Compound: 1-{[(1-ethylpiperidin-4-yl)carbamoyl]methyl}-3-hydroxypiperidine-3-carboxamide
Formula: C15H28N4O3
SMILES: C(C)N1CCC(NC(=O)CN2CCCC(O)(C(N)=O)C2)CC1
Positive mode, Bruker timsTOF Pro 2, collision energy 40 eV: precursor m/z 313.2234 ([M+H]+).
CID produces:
(82.0657; 0.07) C5H8N+;(110.0610; 0.10) C6H8NO+;(112.0762; 0.23) C6H10NO+;(112.1123; 0.21) C7H14N+;(139.0874; 0.70) C7H11N2O+;(157.0981; 1.00) C7H13N2O2+;(313.2209; 0.06) C15H29N4O3+
Ion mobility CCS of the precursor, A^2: 173.8
